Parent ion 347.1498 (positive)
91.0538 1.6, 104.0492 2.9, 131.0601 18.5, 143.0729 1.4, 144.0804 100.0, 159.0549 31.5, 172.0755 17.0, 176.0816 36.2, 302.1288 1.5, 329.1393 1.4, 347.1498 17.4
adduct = [M+H]+
formula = C20H18N4O2
fragments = 176.0816 C9H10N3O+; 172.0755 C11H10NO+; 159.0549 C9H7N2O+; 144.0804 C10H10N+; 131.0601 C8H7N2+
groups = amide; benzene ring; indole; furan
smiles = Cn1cc(CC(=O)NCc2nccnc2-c2ccco2)c2ccccc21
instrument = Orbitrap ID-X
collision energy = stepped or merged NCE 20/30/60
